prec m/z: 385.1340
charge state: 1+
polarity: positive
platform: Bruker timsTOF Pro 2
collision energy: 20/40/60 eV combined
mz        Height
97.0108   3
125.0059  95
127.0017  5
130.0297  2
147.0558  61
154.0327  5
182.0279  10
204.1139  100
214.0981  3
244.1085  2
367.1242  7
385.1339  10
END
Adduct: [M+H]+
Neutral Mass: 384.1256
Candidate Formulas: C19H20N4O3S (+2.9 ppm), C17H22F2N4S2 (+3.5 ppm), C10H23F3N4O6S (-6.0 ppm); 133 CHNOPSFCl formulas within 10 ppm
Formula: C19H20N4O3S
Groups: amide, benzene ring, thiophene, pyrimidine
Smiles: CCN(Cc1nc2ccccc2c(=O)[nH]1)C(=O)CNC(=O)c1ccc(C)s1
